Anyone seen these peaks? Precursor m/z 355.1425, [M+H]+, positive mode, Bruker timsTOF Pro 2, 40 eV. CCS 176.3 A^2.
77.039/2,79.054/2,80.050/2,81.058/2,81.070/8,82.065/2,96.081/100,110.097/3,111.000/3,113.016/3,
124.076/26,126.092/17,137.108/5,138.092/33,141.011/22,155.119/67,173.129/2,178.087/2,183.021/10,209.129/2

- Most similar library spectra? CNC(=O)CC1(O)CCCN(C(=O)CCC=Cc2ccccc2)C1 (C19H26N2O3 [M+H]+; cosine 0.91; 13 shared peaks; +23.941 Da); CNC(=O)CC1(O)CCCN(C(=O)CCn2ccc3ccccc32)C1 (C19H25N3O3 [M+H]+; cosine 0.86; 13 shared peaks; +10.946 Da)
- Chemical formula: C17H23ClN2O4
- Determine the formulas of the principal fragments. 155.119 C8H15N2O+; 138.092 C8H12NO+; 96.081 C6H10N+
- Proposed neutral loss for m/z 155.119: C9H9ClO3
- Top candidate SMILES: CNC(=O)CC1(O)CCCN(C(=O)CCOc2ccc(Cl)cc2)C1
